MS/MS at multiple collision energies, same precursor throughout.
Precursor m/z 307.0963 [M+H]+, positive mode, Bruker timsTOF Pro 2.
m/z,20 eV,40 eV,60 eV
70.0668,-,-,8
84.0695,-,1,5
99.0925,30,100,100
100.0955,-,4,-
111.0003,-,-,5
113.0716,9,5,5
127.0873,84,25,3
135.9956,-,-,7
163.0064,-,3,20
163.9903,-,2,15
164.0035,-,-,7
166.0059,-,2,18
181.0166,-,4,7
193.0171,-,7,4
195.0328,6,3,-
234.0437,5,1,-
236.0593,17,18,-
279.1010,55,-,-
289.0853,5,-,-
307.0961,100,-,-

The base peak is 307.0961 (C14H16ClN4O2+) when the collision energy is low and 99.0925 (C5H11N2+) when it is high.
- Fragment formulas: 279.1010 C13H16ClN4O+; 236.0593 C11H11ClN3O+; 163.9903 C8H3ClNO+; 163.0064 C8H4ClN2+; 127.0873 C6H11N2O+; 99.0925 C5H11N2+
- So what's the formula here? C14H15ClN4O2
- Structure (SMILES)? CN1CCN(Cc2nc3ccc(Cl)cc3c(=O)[nH]2)CC1=O
